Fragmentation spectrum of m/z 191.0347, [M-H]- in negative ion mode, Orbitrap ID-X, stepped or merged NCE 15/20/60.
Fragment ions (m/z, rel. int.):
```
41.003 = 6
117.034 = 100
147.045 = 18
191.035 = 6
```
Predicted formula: C10H8O4
What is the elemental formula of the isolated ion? C10H7O4-
Identify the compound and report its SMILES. O=C(O)c1oc2ccccc2c1CO
